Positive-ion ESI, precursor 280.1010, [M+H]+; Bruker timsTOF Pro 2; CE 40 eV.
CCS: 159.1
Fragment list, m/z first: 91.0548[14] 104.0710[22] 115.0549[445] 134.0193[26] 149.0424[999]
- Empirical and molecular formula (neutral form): C14H17NO3S
- Structure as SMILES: CC(C(=O)O)N(C)C(=O)C1SCCc2ccccc21
